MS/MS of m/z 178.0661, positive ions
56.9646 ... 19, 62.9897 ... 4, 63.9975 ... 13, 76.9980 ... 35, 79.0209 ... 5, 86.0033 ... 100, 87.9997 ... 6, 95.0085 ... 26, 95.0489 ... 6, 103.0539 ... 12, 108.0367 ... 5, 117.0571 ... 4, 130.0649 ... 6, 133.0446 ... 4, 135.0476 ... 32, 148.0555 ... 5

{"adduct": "[M+H-H2O]+", "formula": "C10H10FNO2", "fragments": "148.0555 C9H7FN+; 135.0476 C8H6FN+; 130.0649 C9H8N+; 108.0367 C7H5F+; 103.0539 C8H7+", "neutral_losses": "CH2O (formaldehyde) to 148.0555", "smiles": "c12cc(F)ccc1NCC(C(=O)O)C2", "instrument": "Orbitrap ID-X", "collision_energy": "NCE 60"}
